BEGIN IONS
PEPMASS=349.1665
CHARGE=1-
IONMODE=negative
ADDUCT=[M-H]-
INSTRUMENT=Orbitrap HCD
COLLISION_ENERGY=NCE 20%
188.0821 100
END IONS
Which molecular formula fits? C20H22N4O2
Substructures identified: urea, benzene ring, pyrimidine
Give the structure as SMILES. Cc1cccc(CCNC(=O)N(C)Cc2nc3ccccc3c(=O)[nH]2)c1
